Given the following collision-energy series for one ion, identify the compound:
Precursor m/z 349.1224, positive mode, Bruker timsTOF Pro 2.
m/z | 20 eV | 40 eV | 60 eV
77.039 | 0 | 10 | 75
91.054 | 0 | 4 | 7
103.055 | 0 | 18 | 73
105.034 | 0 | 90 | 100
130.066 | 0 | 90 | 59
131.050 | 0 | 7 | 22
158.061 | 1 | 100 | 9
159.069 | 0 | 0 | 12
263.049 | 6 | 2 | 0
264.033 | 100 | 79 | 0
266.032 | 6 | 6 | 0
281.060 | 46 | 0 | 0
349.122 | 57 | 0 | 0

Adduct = [M+H]+
Formula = C17H20N2O4S
Smiles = O=C(CS(=O)(=O)Cc1cc(-c2ccccc2)on1)NC1CCCC1
